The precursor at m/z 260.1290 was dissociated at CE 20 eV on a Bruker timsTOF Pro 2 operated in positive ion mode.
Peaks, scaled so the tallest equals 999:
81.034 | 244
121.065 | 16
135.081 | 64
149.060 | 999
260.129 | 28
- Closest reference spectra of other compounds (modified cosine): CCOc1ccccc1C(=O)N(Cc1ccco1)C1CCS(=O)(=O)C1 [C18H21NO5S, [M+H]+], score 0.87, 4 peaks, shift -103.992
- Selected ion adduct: [M+H]+
- what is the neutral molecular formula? C15H17NO3
- The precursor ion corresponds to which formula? C15H18NO3+
- Main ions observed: 149.060 C9H9O2+, 81.034 C5H5O+
- Resolved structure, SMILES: COc1cc(C(=O)N(C)Cc2ccco2)ccc1C
- Name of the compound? N-[(furan-2-yl)methyl]-3-methoxy-N,4-dimethylbenzamide
